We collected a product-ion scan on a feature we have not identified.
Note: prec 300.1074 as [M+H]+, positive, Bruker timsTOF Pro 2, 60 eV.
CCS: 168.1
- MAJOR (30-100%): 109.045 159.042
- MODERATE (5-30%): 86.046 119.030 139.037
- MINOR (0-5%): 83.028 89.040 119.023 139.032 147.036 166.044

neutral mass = 299.0994
fragments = 159.042 C8H6F3+, 109.045 C7H6F+, 86.046 CH4N5+
formula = C12H12F3N5O
smiles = CCC(C(=O)Nc1nnn[nH]1)c1cccc(C(F)(F)F)c1
